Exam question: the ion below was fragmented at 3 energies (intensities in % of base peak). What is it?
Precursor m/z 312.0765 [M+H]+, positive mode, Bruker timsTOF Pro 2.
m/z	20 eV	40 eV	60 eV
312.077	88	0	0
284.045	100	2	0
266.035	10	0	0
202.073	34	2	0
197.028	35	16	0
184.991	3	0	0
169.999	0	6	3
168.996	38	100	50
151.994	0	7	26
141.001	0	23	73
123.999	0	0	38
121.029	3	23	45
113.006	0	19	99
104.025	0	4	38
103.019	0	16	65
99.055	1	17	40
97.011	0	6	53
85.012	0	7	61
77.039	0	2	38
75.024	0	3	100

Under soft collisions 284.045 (C9H10N5O4S+) leads; under hard collisions 75.024 (C6H3+) leads.
Question: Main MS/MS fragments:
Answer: 284.045 C9H10N5O4S+, 266.035 C9H8N5O3S+, 197.028 C9H9O3S+, 168.996 C7H5O3S+, 141.001 C6H5O2S+, 121.029 C7H5O2+, 113.006 C5H5OS+, 103.019 C7H3O+
Question: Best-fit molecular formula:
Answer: C11H13N5O4S
Question: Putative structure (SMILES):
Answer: CCOC(=O)c1ccc(S(=O)(=O)Nc2nnn(C)n2)cc1
